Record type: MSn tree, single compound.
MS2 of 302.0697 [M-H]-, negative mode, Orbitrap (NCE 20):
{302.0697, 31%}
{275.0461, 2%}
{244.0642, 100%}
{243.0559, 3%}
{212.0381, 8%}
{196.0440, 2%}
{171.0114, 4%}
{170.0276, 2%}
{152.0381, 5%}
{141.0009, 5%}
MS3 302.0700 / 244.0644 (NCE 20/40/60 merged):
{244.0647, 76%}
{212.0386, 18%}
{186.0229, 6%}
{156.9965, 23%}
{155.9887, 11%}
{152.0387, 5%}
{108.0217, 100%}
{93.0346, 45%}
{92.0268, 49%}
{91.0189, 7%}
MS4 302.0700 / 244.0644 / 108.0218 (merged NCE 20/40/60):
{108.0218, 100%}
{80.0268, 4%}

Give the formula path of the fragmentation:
C12H16NO6S-, minus C2H2O2 gives C10H14NO4S-, minus C4H10NO2S gives C6H4O2-
- Which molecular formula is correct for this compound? C12H17NO6S
- In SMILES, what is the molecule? COCCN(C)S(=O)(=O)c1ccc(C(=O)O)cc1OC
